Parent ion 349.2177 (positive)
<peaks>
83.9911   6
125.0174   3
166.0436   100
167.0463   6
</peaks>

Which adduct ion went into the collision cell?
[M+H]+
What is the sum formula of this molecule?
C17H28N6S
Candidate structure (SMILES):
Cc1nn2c(CNC3CCC(N4CCNCC4)CC3)c(C)nc2s1
MS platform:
Bruker timsTOF Pro 2
CE:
stepped 20/40/60 eV
CCS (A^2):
267.8
